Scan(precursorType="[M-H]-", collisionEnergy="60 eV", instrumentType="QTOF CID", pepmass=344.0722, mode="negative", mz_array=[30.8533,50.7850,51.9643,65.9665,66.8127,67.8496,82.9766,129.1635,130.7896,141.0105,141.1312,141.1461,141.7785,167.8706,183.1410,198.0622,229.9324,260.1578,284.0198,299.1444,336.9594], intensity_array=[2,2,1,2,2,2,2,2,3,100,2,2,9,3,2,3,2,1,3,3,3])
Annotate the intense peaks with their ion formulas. 141.0105 C7H6ClO-. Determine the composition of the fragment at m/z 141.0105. C7H6ClO-. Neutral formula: C15H20ClNO4S. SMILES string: Cc1cc(Cl)ccc1OC(C)C(=O)NC1CCS(=O)(=O)CC1.
